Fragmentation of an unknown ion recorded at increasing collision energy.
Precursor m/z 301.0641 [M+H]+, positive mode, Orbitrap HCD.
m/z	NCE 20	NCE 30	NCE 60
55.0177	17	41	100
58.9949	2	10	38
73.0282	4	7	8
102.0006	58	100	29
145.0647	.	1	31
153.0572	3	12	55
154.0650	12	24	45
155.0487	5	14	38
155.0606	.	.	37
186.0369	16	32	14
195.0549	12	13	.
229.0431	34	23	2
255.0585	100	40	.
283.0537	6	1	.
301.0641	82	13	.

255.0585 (C14H11N2OS+) rules the low-energy spectrum, and 55.0177 (C3H3O+) rules the high-energy one.
- Give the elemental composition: C15H12N2O3S
- Which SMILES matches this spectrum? O=C(O)CCSc1nnc(-c2ccc3ccccc3c2)o1
